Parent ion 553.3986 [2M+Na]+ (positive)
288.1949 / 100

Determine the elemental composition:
C16H27NO2
Which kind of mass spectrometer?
Bruker timsTOF Pro 2
Collision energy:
60 eV
CCS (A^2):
240.1
